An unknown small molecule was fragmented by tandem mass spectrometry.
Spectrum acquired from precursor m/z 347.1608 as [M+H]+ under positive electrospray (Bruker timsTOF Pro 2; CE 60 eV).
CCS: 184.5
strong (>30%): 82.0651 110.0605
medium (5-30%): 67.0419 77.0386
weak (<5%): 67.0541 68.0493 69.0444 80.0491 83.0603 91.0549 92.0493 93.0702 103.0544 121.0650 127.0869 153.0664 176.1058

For [M+H]+ the neutral molecule weighs 347.1608 - 1.0073 = 346.1535.
Of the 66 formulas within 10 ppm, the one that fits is C18H22N2O5 (+1.9 ppm, RDBE 9).
Annotated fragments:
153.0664 C7H9N2O2+, loss of C11H14O3
121.0650 C8H9O+, loss of C10H14N2O4
110.0605 C6H8NO+, loss of C12H15NO4
91.0549 C7H7+, loss of C11H16N2O5
82.0651 C5H8N+, loss of C13H15NO5
77.0386 C6H5+, loss of C12H18N2O5; phenyl
67.0419 C4H5N+, loss of C14H18NO5
Bond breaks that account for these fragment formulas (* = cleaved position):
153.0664 *CCN1CC(NC(*)=O)CC1=O
121.0650 *CCOc1ccccc1
110.0605 *CCN1CC(*)CC1=O
77.0386 *c1ccccc1
It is 2-{[5-oxo-1-(2-phenoxyethyl)pyrrolidin-3-yl]carbamoyl}cyclobutane-1-carboxylic acid, C18H22N2O5; SMILES string O=C1CC(NC(=O)C2CCC2C(=O)O)CN1CCOc1ccccc1.
